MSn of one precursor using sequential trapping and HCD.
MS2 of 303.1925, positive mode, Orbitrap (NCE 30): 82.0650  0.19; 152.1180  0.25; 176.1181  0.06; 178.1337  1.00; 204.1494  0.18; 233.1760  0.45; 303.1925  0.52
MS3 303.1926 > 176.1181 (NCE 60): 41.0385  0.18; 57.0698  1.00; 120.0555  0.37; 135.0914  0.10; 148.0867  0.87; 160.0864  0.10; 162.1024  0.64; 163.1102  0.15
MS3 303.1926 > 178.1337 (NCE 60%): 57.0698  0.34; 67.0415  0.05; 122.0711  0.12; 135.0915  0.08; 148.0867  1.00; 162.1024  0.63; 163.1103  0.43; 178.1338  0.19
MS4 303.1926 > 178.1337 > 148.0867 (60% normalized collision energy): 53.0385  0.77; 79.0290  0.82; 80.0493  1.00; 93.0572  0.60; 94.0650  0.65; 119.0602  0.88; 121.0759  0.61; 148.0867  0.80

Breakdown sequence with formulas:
C15H23N6O+ -(C5H9N3O)-> C10H14N3+
C15H23N6O+ -(C5H7N3O)-> C10H16N3+ -(C2H6)-> C8H10N3+
Ionized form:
[M+H]+
Elemental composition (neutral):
C15H22N6O
Identity:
3-tert-butyl-6-{4-[(1,2,4-oxadiazol-3-yl)methyl]piperazin-1-yl}pyridazine
Structure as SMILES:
N1(c2ccc(C(C)(C)C)nn2)CCN(Cc2ncon2)CC1
